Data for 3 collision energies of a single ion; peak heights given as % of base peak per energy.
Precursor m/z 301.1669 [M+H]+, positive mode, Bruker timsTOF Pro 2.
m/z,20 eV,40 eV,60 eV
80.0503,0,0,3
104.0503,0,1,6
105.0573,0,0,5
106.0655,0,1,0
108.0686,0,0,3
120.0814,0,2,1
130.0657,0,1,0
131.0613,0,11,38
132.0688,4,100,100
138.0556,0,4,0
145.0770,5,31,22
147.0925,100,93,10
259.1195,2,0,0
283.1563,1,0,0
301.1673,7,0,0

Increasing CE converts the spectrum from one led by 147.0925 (C9H11N2+) to one led by 132.0688 (C8H8N2+).
FORMULA: C16H20N4O2
SMILES: Cc1ccnc(C(NC(=O)c2cc(C(C)C)on2)C2CC2)n1
